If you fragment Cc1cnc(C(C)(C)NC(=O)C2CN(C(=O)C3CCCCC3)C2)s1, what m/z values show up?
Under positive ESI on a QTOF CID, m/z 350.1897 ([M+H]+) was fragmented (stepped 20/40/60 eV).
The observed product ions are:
73.012  0.06 / 83.086  0.03 / 100.022  0.03 / 140.054  1.00 / 169.080  0.02 / 194.119  0.04
211.145  0.06 / 350.190  0.19
Ion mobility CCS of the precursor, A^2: 182.5
